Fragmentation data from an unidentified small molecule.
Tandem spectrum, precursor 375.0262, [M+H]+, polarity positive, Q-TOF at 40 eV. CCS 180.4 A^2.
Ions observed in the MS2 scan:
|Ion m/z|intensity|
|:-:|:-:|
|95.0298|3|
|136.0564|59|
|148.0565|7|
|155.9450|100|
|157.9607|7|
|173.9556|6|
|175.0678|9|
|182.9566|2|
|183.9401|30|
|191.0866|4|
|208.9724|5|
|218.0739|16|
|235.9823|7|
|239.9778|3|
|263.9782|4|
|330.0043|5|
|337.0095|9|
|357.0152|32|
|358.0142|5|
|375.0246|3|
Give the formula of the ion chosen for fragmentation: C16H13BrFN4O+
Annotate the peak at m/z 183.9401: C6H3BrNO+
Neutral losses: H2O (water) to 357.0152
From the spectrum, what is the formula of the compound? C16H12BrFN4O
Rings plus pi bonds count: 12
Proposed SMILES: c1(Br)ccc(C(=O)Nc2cnn(-c3ccccc3F)c2C)nc1
Best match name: 5-bromo-N-[1-(2-fluorophenyl)-5-methyl-1H-pyrazol-4-yl]pyridine-2-carboxamide
